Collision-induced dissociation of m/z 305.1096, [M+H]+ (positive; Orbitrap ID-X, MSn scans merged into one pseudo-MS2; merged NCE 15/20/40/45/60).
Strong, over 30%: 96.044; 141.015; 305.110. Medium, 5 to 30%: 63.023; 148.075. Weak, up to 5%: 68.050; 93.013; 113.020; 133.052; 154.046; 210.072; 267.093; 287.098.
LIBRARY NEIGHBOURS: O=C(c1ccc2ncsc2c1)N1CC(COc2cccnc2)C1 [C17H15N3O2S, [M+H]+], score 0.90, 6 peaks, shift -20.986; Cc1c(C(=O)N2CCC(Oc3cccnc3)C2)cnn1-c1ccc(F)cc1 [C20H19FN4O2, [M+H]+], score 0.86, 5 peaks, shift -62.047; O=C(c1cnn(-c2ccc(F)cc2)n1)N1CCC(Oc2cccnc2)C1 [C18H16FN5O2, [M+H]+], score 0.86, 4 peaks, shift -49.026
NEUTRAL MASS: 304.1023
FORMULA: C16H14F2N2O2
FRAGMENTS: 148.075 C9H10NO+, 141.015 C7H3F2O+, 133.052 C8H7NO+, 96.044 C5H6NO+, 63.023 C5H3+
SMILES: O=C(c1c(F)cccc1F)N1CC(COc2cccnc2)C1
